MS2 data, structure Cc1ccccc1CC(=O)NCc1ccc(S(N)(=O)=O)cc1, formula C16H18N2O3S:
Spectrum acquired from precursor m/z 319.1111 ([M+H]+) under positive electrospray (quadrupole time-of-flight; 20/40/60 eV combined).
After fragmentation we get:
106.066, 100% <C7H8N+> | 238.123, 73% <C16H16NO+> | 254.118, 51% | 105.070, 37% <C8H9+> | 107.049, 28% | 319.112, 26% <C16H19N2O3S+> | 77.039, 19% <C6H5+> | 79.054, 12% <C6H7+> | 122.060, 8% | 170.028, 8% <C7H8NO2S+> | 178.078, 6% | 91.054, 6% <C7H7+> | 193.102, 5% | 302.084, 5% <C16H16NO3S+> | 195.116, 5% | 179.085, 5%
